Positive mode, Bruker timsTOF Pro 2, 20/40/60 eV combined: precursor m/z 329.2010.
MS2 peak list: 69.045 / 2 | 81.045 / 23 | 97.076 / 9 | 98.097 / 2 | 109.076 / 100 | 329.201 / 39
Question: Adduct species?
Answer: [M+H]+
Question: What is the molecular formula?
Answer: C15H28N4O2S
Question: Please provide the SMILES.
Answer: CCn1ccnc1CNC1CCN(S(=O)(=O)C(C)C)CC1C
